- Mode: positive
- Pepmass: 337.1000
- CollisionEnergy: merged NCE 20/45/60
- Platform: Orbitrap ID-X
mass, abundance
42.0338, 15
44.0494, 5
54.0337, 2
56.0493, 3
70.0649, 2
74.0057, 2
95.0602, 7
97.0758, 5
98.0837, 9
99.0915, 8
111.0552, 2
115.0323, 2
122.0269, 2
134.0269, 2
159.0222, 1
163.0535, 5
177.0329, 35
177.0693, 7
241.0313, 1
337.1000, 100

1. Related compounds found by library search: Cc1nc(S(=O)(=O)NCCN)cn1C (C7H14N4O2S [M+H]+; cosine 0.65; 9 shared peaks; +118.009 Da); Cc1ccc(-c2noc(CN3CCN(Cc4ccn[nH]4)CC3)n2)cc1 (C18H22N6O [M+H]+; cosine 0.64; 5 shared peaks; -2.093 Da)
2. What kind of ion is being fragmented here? [M+H]+
3. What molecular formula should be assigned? C11H20N4O4S2
4. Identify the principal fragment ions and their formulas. 177.0693 C6H13N2O2S+, 163.0535 C5H11N2O2S+, 99.0915 C5H11N2+, 98.0837 C5H10N2+, 97.0758 C5H9N2+, 95.0602 C5H7N2+, 44.0494 C2H6N+, 42.0338 C2H4N+
5. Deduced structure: C1CN(S(=O)(=O)c2cn(C)c(C)n2)CCCN1S(C)(=O)=O
